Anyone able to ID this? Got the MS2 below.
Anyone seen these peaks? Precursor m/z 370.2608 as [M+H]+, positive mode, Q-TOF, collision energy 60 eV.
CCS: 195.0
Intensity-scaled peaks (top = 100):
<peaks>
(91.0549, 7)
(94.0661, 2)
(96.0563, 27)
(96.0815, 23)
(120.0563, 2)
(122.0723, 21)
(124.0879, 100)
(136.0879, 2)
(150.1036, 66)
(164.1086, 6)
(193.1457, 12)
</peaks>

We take [M+H]+, so the intact neutral weighs 370.2608 - 1.0073 = 369.2535 Da.
Of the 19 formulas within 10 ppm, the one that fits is C21H31N5O (+1.8 ppm, RDBE 9).
My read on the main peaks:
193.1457 C10H17N4+, loss of C11H15NO
164.1086 C10H14NO+, loss of C11H18N4
150.1036 C8H12N3+, loss of C13H20N2O
124.0879 C6H10N3+, loss of C15H22N2O
122.0723 C6H8N3+, loss of C15H24N2O
96.0815 C6H10N+, loss of C15H22N4O
96.0563 C4H6N3+, loss of C17H26N2O
91.0549 C7H7+, loss of C14H25N5O; benzyl/tropylium
Likely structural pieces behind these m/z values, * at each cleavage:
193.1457 *CN1CCCC(c2nncn2CC)C1
96.0815 *CN1CCCC(*)C1
96.0563 *c1nncn1CC
91.0549 *Cc1ccccc1
The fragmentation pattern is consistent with CCn1cnnc1C1CCCN(CC(=O)N(Cc2ccccc2)C(C)C)C1, formula C21H31N5O.
